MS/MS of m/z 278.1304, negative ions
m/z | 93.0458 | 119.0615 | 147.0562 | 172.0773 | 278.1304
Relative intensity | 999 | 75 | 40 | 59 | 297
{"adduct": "[M-H]-", "candidate_formulas": "C17H17N3O (+1.8 ppm), C9H18F5N3O (+2.4 ppm), C15H22NO2P (-4.1 ppm), C9H21N5O3S (+4.2 ppm), C7H18FN9S (-4.7 ppm); 9 CHNOPSFCl formulas within 5 ppm", "formula": "C17H17N3O", "rdbe": "11", "smiles": "C1(C(=O)c2cn(C)c3ccccc23)CCc2nc[nH]c2C1", "name": "Ramosetron", "instrument": "Orbitrap ID-X", "collision_energy": "NCE 30"}
